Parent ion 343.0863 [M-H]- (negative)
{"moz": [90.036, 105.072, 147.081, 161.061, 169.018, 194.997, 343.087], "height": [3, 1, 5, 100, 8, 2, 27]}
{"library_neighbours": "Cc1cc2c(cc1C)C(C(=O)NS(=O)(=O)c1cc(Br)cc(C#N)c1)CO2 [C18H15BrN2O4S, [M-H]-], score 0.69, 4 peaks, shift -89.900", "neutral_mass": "344.0928", "formula": "C18H17ClN2O3", "smiles": "Cc1cc2c(cc1C)C(C(=O)Nc1cc(C(N)=O)ccc1Cl)CO2", "name": "N-(5-carbamoyl-2-chlorophenyl)-5,6-dimethyl-2,3-dihydro-1-benzofuran-3-carboxamide", "instrument": "Bruker timsTOF Pro 2", "collision_energy": "stepped 20/40/60 eV", "ccs": "184.0"}
